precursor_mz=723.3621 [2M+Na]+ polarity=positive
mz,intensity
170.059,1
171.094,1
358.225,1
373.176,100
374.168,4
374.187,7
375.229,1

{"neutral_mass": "350.1855", "formula": "C19H22N6O", "fragments": "373.176 C19H22N6NaO+", "smiles": "c1cc(C(=O)N2CC(N(C)C)C(n3ccnn3)C2)ccc1C1(C#N)CC1", "instrument": "Bruker timsTOF Pro 2", "collision_energy": "stepped 20/40/60 eV"}
